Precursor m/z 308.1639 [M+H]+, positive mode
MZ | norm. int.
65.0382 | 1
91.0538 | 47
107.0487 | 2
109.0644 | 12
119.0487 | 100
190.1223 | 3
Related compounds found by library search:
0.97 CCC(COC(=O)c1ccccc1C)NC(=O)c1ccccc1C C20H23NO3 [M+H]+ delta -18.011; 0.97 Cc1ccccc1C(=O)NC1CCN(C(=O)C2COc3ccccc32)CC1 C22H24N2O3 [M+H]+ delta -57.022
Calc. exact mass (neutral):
307.1572
Formula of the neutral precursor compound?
C20H21NO2
Fragmentation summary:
119.0487 C8H7O+; 109.0644 C7H9O+; 91.0538 C7H7+
Assigned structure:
c12ccc(OC(=O)c3cccc(C)c3)cc1C(C)=CC(C)(C)N2
Instrument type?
Orbitrap ID-X
Which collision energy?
NCE 60
